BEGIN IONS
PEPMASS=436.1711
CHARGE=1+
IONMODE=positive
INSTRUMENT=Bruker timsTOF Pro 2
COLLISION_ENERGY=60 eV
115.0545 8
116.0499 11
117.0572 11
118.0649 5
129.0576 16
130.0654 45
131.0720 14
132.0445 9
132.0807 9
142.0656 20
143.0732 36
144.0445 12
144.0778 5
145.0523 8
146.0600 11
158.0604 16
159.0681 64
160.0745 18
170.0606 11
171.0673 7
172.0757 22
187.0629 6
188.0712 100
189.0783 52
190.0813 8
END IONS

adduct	[M+H]+
formula	C21H26FN3O4S
smiles	C1CN(c2ccc(S(=O)(=O)N(C)C)cc2C(=O)NCCc2ccc(F)cc2)CCO1
